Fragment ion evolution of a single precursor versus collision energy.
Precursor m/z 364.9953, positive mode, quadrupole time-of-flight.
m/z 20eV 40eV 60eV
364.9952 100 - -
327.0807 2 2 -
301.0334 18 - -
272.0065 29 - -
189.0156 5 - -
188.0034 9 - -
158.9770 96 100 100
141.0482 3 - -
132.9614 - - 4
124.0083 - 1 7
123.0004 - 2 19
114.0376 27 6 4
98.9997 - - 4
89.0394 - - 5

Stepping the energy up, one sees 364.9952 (C13H15Cl2N2O2S2+) lose its lead to 158.9770 (C7H5Cl2+).
{"adduct": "[M+H]+", "formula": "C13H14Cl2N2O2S2", "smiles": "Cc1cnc(CCNS(=O)(=O)Cc2c(Cl)cccc2Cl)s1"}
